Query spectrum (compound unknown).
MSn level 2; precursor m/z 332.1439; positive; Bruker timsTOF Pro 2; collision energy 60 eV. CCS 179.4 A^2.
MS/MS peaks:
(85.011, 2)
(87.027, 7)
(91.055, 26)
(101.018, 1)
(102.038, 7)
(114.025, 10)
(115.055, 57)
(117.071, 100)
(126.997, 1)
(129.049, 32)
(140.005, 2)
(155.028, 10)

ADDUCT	[M+H]+
FORMULA	C17H21N3O2S
SMILES	CCc1cnc(NC(=O)N(CCO)C2CCc3ccccc32)s1
NAME	1-(2,3-dihydro-1H-inden-1-yl)-3-(5-ethyl-1,3-thiazol-2-yl)-1-(2-hydroxyethyl)urea
